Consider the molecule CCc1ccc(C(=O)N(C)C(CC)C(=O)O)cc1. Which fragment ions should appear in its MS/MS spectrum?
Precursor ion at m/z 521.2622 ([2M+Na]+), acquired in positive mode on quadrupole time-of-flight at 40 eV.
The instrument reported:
72.0811[4] "C4H10N+"
94.0636[17] "C4H9NNa+"
173.0576[100]
174.0651[5]
Collision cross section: 231.7
